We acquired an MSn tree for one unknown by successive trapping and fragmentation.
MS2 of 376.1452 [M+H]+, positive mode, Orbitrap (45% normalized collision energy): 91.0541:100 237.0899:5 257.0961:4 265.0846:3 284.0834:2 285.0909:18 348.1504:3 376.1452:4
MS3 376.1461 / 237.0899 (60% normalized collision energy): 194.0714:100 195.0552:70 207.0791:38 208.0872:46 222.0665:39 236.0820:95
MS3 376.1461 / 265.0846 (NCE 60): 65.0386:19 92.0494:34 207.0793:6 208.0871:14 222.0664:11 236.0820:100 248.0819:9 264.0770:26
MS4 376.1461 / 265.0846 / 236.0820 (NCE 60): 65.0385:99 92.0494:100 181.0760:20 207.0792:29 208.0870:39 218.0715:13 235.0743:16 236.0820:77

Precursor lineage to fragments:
C22H19FN3O2+, minus C7H8F gives C15H11N3O2+, minus CHO gives C14H10N3O+
Q: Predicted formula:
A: C22H18FN3O2
Q: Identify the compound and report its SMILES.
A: Cc1cc(F)c(Nc2ncnc3cc(OCc4ccccc4)ccc23)cc1O
